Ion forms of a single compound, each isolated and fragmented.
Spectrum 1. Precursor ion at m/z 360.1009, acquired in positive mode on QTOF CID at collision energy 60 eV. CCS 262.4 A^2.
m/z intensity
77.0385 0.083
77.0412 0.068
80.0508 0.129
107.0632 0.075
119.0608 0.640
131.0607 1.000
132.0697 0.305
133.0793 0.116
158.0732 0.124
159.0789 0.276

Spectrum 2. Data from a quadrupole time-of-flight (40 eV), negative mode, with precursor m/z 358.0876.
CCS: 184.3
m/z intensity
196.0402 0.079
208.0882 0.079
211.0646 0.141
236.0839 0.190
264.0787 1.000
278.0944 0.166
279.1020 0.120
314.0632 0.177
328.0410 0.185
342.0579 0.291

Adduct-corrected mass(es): 359.0936 from 360.1009 as [M+H]+, 359.0949 from 358.0876 as [M-H]-.
Molecular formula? C17H17N3O4S
Assign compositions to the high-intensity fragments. from the [M+H]+ precursor, 77.0385 C6H5+
Structure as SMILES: COc1ccc(S(=O)(=O)Nc2cccc(-n3cccn3)c2)cc1OC
